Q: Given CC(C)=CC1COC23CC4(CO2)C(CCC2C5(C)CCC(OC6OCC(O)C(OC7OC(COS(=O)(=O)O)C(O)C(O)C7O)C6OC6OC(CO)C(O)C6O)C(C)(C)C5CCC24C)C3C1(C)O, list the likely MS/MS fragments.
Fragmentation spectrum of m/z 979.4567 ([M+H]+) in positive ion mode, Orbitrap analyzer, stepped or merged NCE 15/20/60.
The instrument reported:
S [> 30 %] | 473.3620 [C30H49O4+], 455.3518 [C30H47O3+]
M [5–30 %] | 437.3414 [C30H45O2+], 133.0489 [C5H9O4+], 115.0383 [C5H7O3+], 97.0279 [C5H5O2+], 85.0280 [C4H5O2+], 69.0331 [C4H5O+]
W [≤ 5 %] | 419.3290 [C30H43O+], 295.1022, 265.0920, 259.0814, 247.0808, 145.0487 [C6H9O4+], 123.1160, 107.0853 [C8H11+], 95.0851 [C7H11+], 81.0695 [C6H9+], 73.0281 [C3H5O2+], 67.0539 [C5H7+]
